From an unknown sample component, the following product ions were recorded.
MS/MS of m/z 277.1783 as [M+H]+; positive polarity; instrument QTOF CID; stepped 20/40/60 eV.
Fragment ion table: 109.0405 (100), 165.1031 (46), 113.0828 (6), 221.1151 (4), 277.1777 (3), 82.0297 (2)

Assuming [M+H]+, what neutral mass results? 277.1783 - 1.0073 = 276.1710 Da.
Formula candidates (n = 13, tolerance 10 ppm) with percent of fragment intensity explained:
C10H21FN6O2 +0.1 ppm, 97%
C11H25N4O2P -1.8 ppm, 71%
C13H20N6O +4.2 ppm, 100%
Candidate C13H20N6O preferred (+4.2 ppm, RDBE 7); candidates such as C10H21FN6O2 achieve the same coverage only with more heteroatom kinds.
Assign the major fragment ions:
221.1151 C9H13N6O+, loss of butene (C4H8)
165.1031 C9H13N2O+, loss of C4H8N4
113.0828 C4H9N4+, loss of C9H12N2O
109.0405 C5H5N2O+, loss of C8H16N4
ID: CC(C)(C)n1cc(C(=O)N(C)Cc2nnc[nH]2)c(C)n1  FORMULA: C13H20N6O
